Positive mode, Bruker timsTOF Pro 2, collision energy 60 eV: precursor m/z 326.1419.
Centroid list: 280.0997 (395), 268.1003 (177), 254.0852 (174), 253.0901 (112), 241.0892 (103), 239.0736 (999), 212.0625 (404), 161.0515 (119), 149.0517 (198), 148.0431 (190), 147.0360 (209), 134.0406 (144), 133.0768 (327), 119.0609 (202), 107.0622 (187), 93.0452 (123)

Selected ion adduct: [M+H]+
Parent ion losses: C4H9NO (morpholine) to 239.0736
Formula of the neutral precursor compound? C17H16FN5O
Molecular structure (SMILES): Fc1ccc2ncnc(Nc3ccc(N4CCOCC4)nc3)c2c1
